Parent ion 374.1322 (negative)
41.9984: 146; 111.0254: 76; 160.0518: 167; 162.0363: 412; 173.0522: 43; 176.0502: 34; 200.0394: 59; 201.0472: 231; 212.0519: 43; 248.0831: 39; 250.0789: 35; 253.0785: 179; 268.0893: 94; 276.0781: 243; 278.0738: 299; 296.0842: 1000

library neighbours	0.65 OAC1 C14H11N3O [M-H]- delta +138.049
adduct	[M-H]-
formula	C19H19F2N3O3
diagnostic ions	41.9984 = cyanate
smiles	O=C(NCc1nc2c(c(=O)[nH]1)COCC2)C1(c2c(F)cccc2F)CCC1
instrument	Orbitrap ID-X
collision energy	NCE 60
